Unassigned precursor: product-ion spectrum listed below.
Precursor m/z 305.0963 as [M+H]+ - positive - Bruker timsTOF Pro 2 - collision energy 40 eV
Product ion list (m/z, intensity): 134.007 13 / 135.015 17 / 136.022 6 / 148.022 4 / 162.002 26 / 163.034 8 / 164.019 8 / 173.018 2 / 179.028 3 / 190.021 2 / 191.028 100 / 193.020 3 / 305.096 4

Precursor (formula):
C15H17N2O3S+
Q: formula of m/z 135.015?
C7H5NS+
Assign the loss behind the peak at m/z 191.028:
C6H10O2
Formula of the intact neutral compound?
C15H16N2O3S
Ring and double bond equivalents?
9
Please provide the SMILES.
O=C(NCC(CC1CC1)C(=O)O)c1cnc2ccsc2c1
